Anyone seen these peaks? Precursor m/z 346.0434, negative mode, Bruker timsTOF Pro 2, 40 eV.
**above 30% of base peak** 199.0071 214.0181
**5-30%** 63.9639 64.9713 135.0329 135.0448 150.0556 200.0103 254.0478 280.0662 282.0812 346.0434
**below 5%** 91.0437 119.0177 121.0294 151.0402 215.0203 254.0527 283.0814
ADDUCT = [M-H]-
FORMULA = C13H17NO6S2
NEUTRAL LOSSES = O2S (sulfur dioxide) to 282.0812
SMILES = COC(=O)c1cccc(S(=O)(=O)NCC2CCS(=O)(=O)C2)c1
